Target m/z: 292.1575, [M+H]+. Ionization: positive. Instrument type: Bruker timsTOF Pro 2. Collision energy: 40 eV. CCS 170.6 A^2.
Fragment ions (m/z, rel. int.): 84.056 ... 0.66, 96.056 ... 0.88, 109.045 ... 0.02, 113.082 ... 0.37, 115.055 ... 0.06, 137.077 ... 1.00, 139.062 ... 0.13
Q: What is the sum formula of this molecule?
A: C14H18FN5O
Q: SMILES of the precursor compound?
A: Cc1cc(CNC(=O)NCc2ncnn2C)cc(C)c1F
